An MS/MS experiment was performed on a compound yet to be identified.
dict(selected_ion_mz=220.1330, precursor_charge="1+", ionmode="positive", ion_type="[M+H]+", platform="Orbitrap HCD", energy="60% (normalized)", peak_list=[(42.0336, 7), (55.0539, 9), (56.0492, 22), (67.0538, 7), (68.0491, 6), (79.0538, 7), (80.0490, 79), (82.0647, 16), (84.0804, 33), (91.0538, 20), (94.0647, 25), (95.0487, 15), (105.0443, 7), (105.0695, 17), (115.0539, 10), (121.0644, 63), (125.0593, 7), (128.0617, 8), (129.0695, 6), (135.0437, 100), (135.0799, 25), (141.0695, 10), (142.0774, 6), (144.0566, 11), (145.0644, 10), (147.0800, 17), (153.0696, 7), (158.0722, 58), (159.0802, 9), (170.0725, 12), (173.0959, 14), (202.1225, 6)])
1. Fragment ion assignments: 158.0722 C11H10O+, 135.0437 C8H7O2+, 121.0644 C8H9O+, 84.0804 C5H10N+, 80.0490 C5H6N+
2. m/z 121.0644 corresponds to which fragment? C8H9O+
3. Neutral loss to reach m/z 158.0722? C2H8NO
4. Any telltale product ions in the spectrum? 135.0437 = methylenedioxybenzyl or methoxybenzoyl, 84.0804 = tetrahydropyridinium (piperidine type)
5. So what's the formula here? C13H17NO2
6. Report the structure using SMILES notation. COc1ccc(C(=O)C2CCNCC2)cc1
7. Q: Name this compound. (4-methoxyphenyl)(piperidin-4-yl)methanone
